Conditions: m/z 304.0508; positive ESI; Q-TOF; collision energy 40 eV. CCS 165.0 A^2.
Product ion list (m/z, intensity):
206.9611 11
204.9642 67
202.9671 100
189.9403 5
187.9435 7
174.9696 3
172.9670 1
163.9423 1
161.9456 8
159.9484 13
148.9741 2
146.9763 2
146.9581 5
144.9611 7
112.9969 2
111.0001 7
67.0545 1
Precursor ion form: [M+H]+
Formula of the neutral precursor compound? C13H15Cl2NO3
Compound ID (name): 4,5-dichloro-N-[(1S,2S)-2-hydroxycyclopentyl]-2-methoxybenzamide
Annotation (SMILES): COc1cc(Cl)c(Cl)cc1C(=O)NC1CCCC1O
